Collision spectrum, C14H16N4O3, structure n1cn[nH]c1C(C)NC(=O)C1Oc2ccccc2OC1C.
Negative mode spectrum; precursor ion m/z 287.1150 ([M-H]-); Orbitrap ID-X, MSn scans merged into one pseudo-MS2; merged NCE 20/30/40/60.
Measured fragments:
94.0412	100 C4H4N3-
108.0217	43 C6H4O2-
108.0456	32 C6H6NO-
111.0677	29 C4H7N4-
147.0452	17 C9H7O2-
149.0608	24 C9H9O2-
175.0400	81 C10H7O3-
192.0666	31 C10H10NO3-
